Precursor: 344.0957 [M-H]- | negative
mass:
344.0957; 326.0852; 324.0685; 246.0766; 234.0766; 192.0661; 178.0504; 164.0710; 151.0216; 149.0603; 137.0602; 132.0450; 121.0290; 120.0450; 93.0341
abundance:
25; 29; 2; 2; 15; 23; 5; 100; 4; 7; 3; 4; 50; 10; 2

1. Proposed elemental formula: C18H19NO4S
2. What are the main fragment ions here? 326.0852 C18H16NO3S-, 234.0766 C12H12NO4-, 192.0661 C10H10NO3-, 164.0710 C9H10NO2-, 121.0290 C7H5O2-
3. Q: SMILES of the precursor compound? COC(=O)c1ccc(C(=O)NCC2(O)CCCc3sccc32)cc1
4. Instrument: Orbitrap ID-X
5. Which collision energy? NCE 30%
